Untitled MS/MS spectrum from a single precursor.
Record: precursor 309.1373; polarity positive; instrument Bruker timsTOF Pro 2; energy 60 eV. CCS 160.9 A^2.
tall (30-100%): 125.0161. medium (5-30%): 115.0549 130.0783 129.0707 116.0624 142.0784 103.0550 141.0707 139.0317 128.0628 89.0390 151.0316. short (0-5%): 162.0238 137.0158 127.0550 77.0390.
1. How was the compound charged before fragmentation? [M+H]+
2. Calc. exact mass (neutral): 308.1292
3. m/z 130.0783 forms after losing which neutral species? C6H12ClN2O2
4. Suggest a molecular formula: C16H21ClN2O2
5. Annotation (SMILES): O=C(N1CCNCC1)C1(c2ccccc2Cl)CCOCC1
